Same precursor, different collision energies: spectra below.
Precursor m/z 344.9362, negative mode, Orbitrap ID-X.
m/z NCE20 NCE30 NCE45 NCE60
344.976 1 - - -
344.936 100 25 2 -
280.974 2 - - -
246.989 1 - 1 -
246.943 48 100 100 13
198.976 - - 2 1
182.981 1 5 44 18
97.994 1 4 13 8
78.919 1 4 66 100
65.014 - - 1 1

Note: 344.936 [C11H10BrN2O2S2-] is the top peak at low CE, replaced by 78.919 [Br-] once the energy is high.
1. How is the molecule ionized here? [M-H]-
2. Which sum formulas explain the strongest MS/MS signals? 246.943 C8H8BrO2S-; 97.994 C3H2N2S-; 78.919 Br-
3. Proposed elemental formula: C11H11BrN2O2S2
4. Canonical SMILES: Cc1cc(S(=O)(=O)Nc2nccs2)c(C)cc1Br
